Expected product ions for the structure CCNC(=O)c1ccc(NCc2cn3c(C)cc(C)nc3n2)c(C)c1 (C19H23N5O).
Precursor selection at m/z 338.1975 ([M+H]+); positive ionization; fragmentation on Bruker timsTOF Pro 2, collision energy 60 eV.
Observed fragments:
67.030=2;
92.050=4;
93.045=3;
106.066=3 (C7H8N+);
107.061=50;
119.061=5 (C7H7N2+);
120.057=10;
125.071=2;
133.077=6 (C8H9N2+);
134.072=100 (C7H8N3+);
160.087=94 (C9H10N3+)
